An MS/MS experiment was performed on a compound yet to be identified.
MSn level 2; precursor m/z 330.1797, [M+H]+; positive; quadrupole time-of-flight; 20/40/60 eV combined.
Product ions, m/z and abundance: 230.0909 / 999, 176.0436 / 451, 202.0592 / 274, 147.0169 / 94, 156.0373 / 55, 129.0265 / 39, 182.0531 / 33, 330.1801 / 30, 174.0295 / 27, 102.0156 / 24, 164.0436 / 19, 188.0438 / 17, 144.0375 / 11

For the [M+H]+ case the neutral comes to 330.1797 - 1.0073 = 329.1724 Da.
formula_candidates=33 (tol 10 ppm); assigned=C16H22F3N3O; error=+2.8 ppm; rdbe=6
Here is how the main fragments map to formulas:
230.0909 C10H11F3N3+, loss of C6H12O
202.0592 C8H7F3N3+, loss of C8H16O
176.0436 C6H5F3N3+, loss of C10H18O
156.0373 C6H4F2N3+, loss of C10H19FO
147.0169 C5H2F3N2+, loss of C11H21NO
ID: FC(F)(F)c1ccnc(N2CCC(OCC3CCCC3)CC2)n1  FORMULA: C16H22F3N3O
Caveat: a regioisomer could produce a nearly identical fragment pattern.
